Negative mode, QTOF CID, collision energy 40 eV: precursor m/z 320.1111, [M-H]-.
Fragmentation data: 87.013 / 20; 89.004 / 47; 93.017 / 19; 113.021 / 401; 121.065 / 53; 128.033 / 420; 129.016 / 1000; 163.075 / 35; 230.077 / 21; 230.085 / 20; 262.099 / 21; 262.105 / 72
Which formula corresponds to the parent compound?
C17H17F2NO3
What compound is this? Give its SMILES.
COCc1cccc(CNC(=O)COc2cc(F)cc(F)c2)c1
